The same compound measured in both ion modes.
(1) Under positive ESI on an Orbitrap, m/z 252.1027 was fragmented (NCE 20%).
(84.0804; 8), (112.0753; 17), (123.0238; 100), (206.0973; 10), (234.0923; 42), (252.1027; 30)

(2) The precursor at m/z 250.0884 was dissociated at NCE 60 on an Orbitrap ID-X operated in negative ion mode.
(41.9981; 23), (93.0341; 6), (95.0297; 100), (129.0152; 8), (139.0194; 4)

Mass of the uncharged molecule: 251.0954 from 252.1027 as [M+H]+, 251.0957 from 250.0884 as [M-H]-.
{"formula": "C13H14FNO3", "fragments": "from the [M-H]- precursor, 95.0297 C6H4F-; 93.0341 C6H5O-; 41.9981 CNO-", "smiles": "O=C(O)C1CCCN(C(=O)c2ccc(F)cc2)C1", "name": "1-(4-fluorobenzoyl)piperidine-3-carboxylic Acid"}
